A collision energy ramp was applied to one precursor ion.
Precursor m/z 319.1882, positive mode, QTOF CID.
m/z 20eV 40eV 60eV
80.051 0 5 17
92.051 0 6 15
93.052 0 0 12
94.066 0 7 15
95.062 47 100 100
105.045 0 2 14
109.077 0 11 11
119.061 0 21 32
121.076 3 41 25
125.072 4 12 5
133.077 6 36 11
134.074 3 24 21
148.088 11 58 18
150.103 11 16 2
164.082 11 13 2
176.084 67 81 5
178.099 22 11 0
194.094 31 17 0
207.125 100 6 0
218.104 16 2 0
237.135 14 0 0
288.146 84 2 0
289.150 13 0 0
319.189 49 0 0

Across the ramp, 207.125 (C10H15N4O+) is the base peak at the low end and 95.062 (C5H7N2+) at the high end.
adduct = [M+H]+
fragments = 288.146 C14H18N5O2+, 237.135 C11H17N4O2+, 218.104 C10H12N5O+, 207.125 C10H15N4O+, 194.094 C9H12N3O2+, 178.099 C9H12N3O+, 176.084 C9H10N3O+, 164.082 C8H10N3O+
formula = C15H22N6O2
name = (4R,5R)-1-methyl-5-(1-methyl-1H-pyrazol-5-yl)-4-{[(5-propyl-1,2,4-oxadiazol-3-yl)methyl]amino}pyrrolidin-2-one
smiles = CCCc1nc(CNC2CC(=O)N(C)C2c2ccnn2C)no1
